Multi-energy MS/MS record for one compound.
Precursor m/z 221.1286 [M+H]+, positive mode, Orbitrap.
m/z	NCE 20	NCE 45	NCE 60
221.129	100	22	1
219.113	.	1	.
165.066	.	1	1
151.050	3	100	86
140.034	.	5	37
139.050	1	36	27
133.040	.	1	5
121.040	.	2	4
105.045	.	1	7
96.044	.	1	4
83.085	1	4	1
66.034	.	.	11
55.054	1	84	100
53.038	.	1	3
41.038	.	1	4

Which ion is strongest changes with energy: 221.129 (C12H17N2O2+) at the low end, 55.054 (C4H7+) at the high end.
Formula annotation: C12H16N2O2. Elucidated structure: CC1CCCCN1c1cc(C(=O)O)ccn1.
